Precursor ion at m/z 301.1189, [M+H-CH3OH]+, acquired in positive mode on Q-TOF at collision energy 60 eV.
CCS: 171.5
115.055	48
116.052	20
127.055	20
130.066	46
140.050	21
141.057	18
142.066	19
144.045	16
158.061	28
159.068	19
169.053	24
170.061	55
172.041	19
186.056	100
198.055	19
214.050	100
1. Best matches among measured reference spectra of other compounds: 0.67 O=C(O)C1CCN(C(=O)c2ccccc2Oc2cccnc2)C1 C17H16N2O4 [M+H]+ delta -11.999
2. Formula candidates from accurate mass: C9H22ClFN6O4 (+1.0 ppm), C13H16F4N6 (+1.7 ppm), C17H20N2O5 (+1.9 ppm), C20H22F2S (-9.6 ppm); 61 CHNOPSFCl formulas within 10 ppm
3. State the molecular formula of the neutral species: C17H20N2O5
4. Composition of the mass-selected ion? C16H17N2O4+
5. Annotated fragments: 214.050 C12H8NO3+, 186.056 C11H8NO2+, 170.061 C11H8NO+
6. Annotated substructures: amide, methoxy, benzene ring, furan
7. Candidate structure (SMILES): COCc1ccc(C(=O)Nc2cccc(OCC(=O)NCC)c2)o1
